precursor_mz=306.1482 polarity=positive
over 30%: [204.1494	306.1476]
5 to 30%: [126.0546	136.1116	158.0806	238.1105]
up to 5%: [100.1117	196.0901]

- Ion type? [M+H]+
- Monoisotopic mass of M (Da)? 305.1416
- MolecularFormula: C20H19NO2
- What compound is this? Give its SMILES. CCOc1ccc(N=Cc2c(OC)ccc3ccccc23)cc1
- Instrument: Orbitrap ID-X
- Energy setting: NCE 20
